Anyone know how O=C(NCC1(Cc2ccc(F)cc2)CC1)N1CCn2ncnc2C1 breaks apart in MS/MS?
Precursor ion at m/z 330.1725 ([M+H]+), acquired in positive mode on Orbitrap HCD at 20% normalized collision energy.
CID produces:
big peaks: [163.0919 [C11H12F+],168.0883 [C6H10N5O+],180.0882 [C7H10N5O+],330.1734 [C17H21FN5O+]]
mid-size peaks: [109.0448 [C7H6F+],111.0553 [C5H7N2O+],151.0616 [C6H7N4O+]]
small peaks: [135.0605 [C9H8F+],261.1405 [C15H18FN2O+]]
